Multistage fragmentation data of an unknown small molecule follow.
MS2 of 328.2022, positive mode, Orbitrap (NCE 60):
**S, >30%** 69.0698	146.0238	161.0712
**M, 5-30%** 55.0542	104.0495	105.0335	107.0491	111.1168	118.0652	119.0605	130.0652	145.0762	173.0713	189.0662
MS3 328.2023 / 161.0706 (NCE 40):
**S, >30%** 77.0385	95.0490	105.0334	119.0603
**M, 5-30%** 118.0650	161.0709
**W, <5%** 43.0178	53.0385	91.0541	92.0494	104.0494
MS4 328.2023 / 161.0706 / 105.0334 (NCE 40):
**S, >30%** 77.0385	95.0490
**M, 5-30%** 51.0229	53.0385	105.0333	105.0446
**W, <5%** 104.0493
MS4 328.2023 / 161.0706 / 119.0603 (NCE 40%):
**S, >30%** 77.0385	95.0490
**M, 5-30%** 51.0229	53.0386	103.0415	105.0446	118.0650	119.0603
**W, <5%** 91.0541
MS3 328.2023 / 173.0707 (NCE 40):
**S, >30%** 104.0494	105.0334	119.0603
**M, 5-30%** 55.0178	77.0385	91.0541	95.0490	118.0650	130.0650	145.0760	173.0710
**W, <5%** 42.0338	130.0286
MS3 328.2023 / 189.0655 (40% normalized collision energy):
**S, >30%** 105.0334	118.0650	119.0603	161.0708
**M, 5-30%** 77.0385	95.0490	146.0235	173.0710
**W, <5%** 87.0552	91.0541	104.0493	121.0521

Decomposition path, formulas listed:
C19H26N3O2+, minus C10H17NO gives C9H9N2O+, minus C2H4N2 gives C7H5O+
C19H26N3O2+, minus C10H17NO gives C9H9N2O+, minus C2H2O gives C7H7N2+
C19H26N3O2+, minus C9H17NO gives C10H9N2O+
C19H26N3O2+, minus C9H17N gives C10H9N2O2+
- Adduct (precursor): [M+H]+
- What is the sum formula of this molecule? C19H25N3O2
- Connectivity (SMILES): CC1(C)CCC(C(=O)NCCc2nnc(-c3ccccc3)o2)CC1
